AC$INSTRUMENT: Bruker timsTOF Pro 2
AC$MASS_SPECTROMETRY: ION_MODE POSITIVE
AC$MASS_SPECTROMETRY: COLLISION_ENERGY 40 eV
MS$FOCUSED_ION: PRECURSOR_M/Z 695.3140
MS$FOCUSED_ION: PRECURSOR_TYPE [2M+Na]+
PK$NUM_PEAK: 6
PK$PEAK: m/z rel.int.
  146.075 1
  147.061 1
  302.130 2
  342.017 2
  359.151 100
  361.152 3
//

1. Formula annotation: C16H24N4O2S
2. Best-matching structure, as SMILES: N(C)C(=O)NCC(=O)N1CCC(c2nc3c(s2)CCCC3)CC1
